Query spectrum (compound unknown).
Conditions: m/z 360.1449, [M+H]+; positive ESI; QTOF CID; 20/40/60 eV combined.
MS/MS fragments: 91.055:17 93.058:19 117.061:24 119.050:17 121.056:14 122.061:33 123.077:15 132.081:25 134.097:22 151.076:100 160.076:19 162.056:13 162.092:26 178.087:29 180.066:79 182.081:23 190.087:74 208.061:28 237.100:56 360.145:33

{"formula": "C19H21NO6", "groups": "carboxylic acid, amide, methoxy, benzene ring", "smiles": "COc1ccc(OC(C)C(=O)Nc2ccc(OCC(=O)O)cc2C)cc1"}
